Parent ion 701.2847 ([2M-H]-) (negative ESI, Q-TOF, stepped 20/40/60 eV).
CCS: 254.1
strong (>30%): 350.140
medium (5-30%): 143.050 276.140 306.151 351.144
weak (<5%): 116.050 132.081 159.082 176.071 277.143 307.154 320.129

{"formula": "C21H21NO4", "groups": "carboxylic acid, amide, benzene ring", "smiles": "O=C(O)CC1CN(C(=O)C2COCC2c2ccccc2)c2ccccc21"}
